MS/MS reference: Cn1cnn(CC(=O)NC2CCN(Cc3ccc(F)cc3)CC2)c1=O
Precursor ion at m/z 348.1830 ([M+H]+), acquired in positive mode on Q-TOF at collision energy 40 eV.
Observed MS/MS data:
high, >30%: 109.045 [C7H6F+]
mid, 5-30%: 192.119 [C12H15FN+]
low, <5%: 82.066 [C5H8N+], 112.051, 83.030
